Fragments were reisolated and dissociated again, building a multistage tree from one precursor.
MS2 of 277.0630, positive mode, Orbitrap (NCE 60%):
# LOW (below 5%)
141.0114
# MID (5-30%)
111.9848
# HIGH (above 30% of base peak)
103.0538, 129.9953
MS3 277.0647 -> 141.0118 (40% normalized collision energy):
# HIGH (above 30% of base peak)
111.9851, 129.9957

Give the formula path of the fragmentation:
C13H13N2O3S+ -(C8H8O2)-> C5H5N2OS+
{"adduct": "[M+H]+", "formula": "C13H12N2O3S", "smiles": "O=C(NCC(C(=O)O)c1ccccc1)c1cscn1"}
